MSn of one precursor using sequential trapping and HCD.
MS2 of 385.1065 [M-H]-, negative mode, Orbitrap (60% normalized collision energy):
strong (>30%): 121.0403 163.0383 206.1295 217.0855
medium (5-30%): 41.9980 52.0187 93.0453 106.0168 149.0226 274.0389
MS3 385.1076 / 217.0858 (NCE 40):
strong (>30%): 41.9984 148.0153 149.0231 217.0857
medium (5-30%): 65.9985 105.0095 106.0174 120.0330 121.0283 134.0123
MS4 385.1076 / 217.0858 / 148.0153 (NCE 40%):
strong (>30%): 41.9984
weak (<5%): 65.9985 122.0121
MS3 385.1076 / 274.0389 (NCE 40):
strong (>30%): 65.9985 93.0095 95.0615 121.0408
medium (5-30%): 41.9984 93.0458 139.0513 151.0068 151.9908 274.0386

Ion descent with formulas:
C19H18ClN4O3-, minus C6H9NO gives C13H9ClN3O2-
Q: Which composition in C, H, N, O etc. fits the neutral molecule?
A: C19H19ClN4O3
Q: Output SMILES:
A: Cn1cc(C(=O)NC2CCCC2)c2[nH]c(=O)n(-c3ccc(Cl)cc3)c(=O)c21
